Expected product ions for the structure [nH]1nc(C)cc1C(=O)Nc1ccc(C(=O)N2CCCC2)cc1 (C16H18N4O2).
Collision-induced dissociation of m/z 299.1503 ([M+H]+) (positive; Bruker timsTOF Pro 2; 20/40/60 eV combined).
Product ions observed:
92.050  8 "C6H6N+"
98.061  6 "C5H8NO+"
109.040  73 "C5H5N2O+"
120.045  50 "C7H6NO+"
121.029  9
146.024  4 "C8H4NO2+"
191.118  100 "C11H15N2O+"
228.078  26 "C12H10N3O2+"
299.151  83 "C16H19N4O2+"
Collision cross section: 175.7
